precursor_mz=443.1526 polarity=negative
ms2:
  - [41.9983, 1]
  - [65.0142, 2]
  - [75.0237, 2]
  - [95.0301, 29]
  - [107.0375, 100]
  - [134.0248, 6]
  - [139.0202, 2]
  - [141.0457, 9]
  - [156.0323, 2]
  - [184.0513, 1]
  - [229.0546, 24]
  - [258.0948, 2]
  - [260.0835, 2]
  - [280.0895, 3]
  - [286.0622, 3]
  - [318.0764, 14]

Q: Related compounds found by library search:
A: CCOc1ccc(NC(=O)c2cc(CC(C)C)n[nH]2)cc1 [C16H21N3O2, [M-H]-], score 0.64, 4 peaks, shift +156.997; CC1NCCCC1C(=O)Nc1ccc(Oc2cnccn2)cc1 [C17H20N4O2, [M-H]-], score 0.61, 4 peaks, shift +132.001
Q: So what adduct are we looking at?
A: [M-H]-
Q: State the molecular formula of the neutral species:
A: C25H21FN4O3
Q: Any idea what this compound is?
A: N-(4-ethoxyphenyl)-5-[(2-fluorobenzoyl)amino]-1-phenyl-1H-pyrazole-4-carboxamide
Q: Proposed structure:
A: c1(NC(=O)c2cnn(-c3ccccc3)c2NC(=O)c2ccccc2F)ccc(OCC)cc1
Q: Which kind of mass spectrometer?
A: Orbitrap ID-X
Q: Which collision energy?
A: NCE 60
